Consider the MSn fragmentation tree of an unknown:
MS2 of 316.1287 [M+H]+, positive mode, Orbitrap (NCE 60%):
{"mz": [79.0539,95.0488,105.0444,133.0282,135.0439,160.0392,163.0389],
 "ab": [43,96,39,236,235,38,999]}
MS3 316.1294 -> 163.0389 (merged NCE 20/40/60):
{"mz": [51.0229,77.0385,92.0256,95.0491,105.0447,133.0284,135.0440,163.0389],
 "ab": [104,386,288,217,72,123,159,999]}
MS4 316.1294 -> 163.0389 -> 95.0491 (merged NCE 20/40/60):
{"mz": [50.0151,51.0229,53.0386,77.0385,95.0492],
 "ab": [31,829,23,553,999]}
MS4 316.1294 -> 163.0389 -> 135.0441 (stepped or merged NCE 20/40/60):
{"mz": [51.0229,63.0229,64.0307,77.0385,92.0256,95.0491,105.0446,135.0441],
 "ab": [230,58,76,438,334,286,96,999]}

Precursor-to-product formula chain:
C16H18N3O4+ -(C7H11N3O)-> C9H7O3+ -(C3O2)-> C6H7O+
C16H18N3O4+ -(C7H11N3O)-> C9H7O3+ -(CO)-> C8H7O2+
Question: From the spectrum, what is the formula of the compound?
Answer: C16H17N3O4
Question: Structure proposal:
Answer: COC(=O)c1ccccc1C(=O)N1CCCC1c1nc(C)no1
